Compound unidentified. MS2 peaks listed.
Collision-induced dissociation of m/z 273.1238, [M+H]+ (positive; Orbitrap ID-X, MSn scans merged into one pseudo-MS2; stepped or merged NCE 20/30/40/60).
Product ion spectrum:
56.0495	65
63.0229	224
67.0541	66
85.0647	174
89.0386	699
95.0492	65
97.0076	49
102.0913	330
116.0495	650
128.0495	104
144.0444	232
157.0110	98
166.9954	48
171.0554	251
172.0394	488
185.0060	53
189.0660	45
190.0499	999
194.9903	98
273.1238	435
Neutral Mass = 272.1161
Precursor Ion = C15H17N2O3+
Fragments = 172.0394 C10H6NO2+; 116.0495 C8H6N+; 102.0913 C5H12NO+
Formula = C15H16N2O3
Groups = amide, benzene ring, pyridine
Smiles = O=C(NCC1CCCO1)c1c[nH]c2ccccc2c1=O
